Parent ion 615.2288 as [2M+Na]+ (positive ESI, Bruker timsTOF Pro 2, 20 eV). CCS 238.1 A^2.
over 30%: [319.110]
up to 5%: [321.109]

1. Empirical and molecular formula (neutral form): C14H20N2O3S
